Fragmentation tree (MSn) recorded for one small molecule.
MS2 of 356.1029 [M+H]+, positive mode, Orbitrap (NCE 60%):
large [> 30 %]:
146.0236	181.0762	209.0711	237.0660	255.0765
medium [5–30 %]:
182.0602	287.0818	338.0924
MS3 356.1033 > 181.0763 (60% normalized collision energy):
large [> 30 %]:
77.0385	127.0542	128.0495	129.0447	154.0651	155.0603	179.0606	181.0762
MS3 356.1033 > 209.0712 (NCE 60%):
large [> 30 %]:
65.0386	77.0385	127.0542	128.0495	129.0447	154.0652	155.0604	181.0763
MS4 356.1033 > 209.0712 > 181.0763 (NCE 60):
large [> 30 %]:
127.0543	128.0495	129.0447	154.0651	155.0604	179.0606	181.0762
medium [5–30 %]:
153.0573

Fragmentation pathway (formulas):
C21H14N3O3+ -(C8H5NO2)-> C13H9N2O+ -(CO)-> C12H9N2+
FORMULA	C21H13N3O3
CLASS	Benzodiazines
SMILES	c1ccc2c(=O)n3c(nc2c1)-c1ccccc1NC(=O)c1cccc(O)c1-3
